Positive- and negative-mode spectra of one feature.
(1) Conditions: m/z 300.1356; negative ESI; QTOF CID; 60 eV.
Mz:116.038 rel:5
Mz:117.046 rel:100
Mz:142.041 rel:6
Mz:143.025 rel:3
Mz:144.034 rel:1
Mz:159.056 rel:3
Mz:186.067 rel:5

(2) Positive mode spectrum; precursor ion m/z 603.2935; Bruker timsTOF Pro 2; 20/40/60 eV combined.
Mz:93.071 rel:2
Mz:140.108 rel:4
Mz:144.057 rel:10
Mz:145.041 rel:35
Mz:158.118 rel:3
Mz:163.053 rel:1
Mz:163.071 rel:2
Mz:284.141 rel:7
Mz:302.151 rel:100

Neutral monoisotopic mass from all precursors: 301.1429 from 300.1356 as [M-H]-, 301.1431 from 603.2935 as [2M+H]+.
Question: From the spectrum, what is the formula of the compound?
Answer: C16H19N3O3
Question: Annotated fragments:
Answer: from the [M-H]- precursor, 186.067 C10H8N3O-; 142.041 C8H4N3-; 117.046 C7H5N2-; 116.038 C7H4N2-
Question: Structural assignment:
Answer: O=C(NC1CC(O)C12CCOCC2)c1c[nH]c2cccnc12
